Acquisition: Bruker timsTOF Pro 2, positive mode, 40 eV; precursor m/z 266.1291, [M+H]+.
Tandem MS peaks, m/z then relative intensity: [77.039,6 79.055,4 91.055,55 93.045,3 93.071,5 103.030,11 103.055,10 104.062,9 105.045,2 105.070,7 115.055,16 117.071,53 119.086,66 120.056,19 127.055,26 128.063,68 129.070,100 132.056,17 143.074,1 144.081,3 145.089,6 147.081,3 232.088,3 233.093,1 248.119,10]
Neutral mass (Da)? 265.1215. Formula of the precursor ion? C16H16N3O+. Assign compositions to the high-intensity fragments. 129.070 C10H9+; 128.063 C10H8+; 119.086 C9H11+. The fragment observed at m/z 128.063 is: C10H8+. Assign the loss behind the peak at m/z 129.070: C6H7N3O. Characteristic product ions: 91.055 = benzyl/tropylium. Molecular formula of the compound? C16H15N3O. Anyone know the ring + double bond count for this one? 11. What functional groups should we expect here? alcohol, nitrile, benzene ring, pyridine. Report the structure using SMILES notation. N#Cc1cccc(N2CCc3ccccc3C2CO)n1. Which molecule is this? 6-[1-(hydroxymethyl)-1,2,3,4-tetrahydroisoquinolin-2-yl]pyridine-2-carbonitrile.
